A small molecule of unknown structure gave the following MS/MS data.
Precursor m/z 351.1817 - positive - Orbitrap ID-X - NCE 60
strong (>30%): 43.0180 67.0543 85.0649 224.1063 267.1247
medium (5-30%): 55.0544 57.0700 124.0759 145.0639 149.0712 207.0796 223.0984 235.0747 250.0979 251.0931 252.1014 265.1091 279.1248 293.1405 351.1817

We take [M+H]+, so the intact neutral weighs 351.1817 - 1.0073 = 350.1744 Da.
Searched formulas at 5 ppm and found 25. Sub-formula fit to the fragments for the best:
C20H22N4O2 +0.4 ppm, 100%
C12H26N6O4S +2.3 ppm, 86%
C13H19FN10O +4.8 ppm, 98%
Fragment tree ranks C20H22N4O2 first (+0.4 ppm, RDBE 12).
Top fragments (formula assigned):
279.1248 C16H15N4O+, loss of C4H8O
267.1247 C15H15N4O+, loss of C5H8O
251.0931 C14H11N4O+, loss of C6H12O
250.0979 C15H12N3O+, loss of C5H11NO
124.0759 C7H10NO+, loss of C13H13N3O
85.0649 C5H9O+, loss of C15H14N4O
67.0543 C5H7+, loss of C15H16N4O2
57.0700 C4H9+, loss of C16H14N4O2; butyl cation
43.0180 C2H3O+, loss of C18H20N4O
For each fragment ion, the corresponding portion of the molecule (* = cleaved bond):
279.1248 *CNc1nc(Nc2cccc(OC)c2)nc2ccccc12
267.1247 *Nc1nc(Nc2cccc(OC)c2)nc2ccccc12
251.0931 *Nc1nc(Nc2cccc(O*)c2)nc2ccccc12
250.0979 *c1nc(Nc2cccc(OC)c2)nc2ccccc12
Everything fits c1cccc2nc(Nc3cccc(OC)c3)nc(NCC3CCCO3)c12, a C20H22N4O2 molecule.
